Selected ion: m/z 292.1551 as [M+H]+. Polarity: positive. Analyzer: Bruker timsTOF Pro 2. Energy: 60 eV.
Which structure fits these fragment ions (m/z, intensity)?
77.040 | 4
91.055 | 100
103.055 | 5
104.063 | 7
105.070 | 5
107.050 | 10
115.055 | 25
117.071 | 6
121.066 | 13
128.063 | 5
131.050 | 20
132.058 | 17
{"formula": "C16H21NO4", "smiles": "COc1ccccc1CC(CNC(=O)C1CCC1)C(=O)O"}
